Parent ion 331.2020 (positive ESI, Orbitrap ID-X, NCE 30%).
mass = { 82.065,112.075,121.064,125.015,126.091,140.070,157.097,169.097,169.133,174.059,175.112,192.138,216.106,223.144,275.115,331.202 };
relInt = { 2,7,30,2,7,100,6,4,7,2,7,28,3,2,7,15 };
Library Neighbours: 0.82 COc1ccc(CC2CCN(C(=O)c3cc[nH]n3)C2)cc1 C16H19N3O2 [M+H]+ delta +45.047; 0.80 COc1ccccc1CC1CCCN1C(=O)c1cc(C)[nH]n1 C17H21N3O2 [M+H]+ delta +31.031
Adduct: [M+H]+
Neutral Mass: 330.1943
Formula: C19H26N2O3
Rdbe: 8
Smiles: COc1ccccc1CC1CCCN1C(=O)C1CCN(C)C(=O)C1
